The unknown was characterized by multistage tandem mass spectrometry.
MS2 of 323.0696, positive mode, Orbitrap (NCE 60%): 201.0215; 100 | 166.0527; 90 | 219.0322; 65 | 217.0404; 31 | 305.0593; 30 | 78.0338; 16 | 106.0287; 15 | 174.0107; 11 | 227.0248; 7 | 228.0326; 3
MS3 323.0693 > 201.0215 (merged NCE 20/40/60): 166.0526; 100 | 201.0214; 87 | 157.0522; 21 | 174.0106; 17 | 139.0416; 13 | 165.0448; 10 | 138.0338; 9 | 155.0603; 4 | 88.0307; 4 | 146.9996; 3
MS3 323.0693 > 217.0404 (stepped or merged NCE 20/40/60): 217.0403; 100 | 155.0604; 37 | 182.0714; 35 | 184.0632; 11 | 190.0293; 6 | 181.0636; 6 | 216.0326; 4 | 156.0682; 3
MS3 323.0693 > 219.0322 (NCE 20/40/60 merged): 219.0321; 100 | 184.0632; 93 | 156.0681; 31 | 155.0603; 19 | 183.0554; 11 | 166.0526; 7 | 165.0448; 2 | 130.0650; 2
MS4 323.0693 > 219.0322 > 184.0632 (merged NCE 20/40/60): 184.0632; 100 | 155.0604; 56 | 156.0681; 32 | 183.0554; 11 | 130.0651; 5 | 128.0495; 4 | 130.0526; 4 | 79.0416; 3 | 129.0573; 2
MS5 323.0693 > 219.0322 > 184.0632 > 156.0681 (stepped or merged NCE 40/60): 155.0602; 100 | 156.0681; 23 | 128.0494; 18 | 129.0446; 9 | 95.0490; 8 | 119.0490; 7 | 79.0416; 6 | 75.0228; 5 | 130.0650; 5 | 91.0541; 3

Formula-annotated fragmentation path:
C17H12ClN4O+ -(C6H6N2O)-> C11H6ClN2+
1. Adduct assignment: [M+H]+
2. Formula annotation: C17H11ClN4O
3. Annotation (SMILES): O=C(Nc1cc(Cl)cc2c1[nH]c1cnccc12)c1cccnc1
